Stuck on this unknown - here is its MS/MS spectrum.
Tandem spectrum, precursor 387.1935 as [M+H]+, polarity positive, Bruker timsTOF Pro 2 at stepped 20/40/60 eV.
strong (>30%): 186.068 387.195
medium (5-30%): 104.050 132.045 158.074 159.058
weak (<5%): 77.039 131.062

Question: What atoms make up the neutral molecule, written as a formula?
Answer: C22H22N6O
Question: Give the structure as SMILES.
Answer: c1cc(C)cc(-n2ncc(NC(=O)c3ccc(-n4cncn4)cc3C)c2C)c1C
